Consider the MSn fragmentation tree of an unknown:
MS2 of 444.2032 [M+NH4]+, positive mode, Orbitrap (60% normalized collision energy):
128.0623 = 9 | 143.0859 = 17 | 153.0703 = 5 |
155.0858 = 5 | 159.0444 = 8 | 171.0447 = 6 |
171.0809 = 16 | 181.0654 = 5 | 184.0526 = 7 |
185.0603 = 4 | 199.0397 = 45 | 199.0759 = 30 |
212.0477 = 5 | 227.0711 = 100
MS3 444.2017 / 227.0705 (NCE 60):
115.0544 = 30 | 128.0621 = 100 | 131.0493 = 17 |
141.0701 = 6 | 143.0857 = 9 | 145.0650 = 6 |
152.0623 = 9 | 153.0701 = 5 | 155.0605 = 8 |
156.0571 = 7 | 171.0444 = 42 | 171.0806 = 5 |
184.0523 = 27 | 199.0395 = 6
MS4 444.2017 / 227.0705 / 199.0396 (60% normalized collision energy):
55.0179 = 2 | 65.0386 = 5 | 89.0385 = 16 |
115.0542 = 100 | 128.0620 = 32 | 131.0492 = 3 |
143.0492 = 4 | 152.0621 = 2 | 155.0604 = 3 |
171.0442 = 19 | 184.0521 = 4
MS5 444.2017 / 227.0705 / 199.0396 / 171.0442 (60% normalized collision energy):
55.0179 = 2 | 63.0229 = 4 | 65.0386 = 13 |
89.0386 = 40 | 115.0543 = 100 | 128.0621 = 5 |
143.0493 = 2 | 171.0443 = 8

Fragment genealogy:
C24H30NO7+, minus C10H19NO4 gives C14H11O3+, minus C2H4 gives C12H7O3+, minus CO gives C11H7O2+
1. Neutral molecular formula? C24H26O7
2. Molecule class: Coumarins and derivatives / Furanocoumarins
3. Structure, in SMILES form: CC=C(C)C(=O)OC1c2c(ccc3ccc(=O)oc23)OC1C(C)(C)OC(=O)C=C(C)C
4. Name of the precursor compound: 3'-Angeloyloxy-4'-senecioyloxy-2',3'-dihydrooroselol
